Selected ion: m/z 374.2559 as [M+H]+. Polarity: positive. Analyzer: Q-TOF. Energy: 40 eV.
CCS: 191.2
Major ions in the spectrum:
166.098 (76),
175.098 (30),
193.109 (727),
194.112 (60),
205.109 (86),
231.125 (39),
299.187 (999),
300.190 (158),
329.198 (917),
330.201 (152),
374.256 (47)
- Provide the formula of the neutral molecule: C20H31N5O2
- Which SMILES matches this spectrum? CN(C)CC1CC(O)CN1c1cc(NCC2(C3=CCOCC3)CC2)ncn1
